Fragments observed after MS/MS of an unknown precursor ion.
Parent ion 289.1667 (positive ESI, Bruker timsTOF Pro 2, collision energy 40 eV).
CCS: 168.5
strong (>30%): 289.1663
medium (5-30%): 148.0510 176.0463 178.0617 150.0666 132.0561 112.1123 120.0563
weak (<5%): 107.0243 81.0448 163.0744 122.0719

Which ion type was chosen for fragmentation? [M+H]+
What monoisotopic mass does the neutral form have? 288.1586
Precursor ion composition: C15H21N4O2+
Which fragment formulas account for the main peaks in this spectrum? 178.0617 C8H8N3O2+; 176.0463 C8H6N3O2+; 150.0666 C7H8N3O+; 148.0510 C7H6N3O+; 132.0561 C7H6N3+; 120.0563 C6H6N3+; 112.1123 C7H14N+
m/z 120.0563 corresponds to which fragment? C6H6N3+
Interpret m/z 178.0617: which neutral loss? C7H13N
Formula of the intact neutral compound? C15H20N4O2
What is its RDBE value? 8
Which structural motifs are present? amide; pyridine; imidazole; long alkyl chain
Which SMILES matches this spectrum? Cn1cnc2[nH]c(=O)cc(C(=O)N3CCCCCCC3)c21
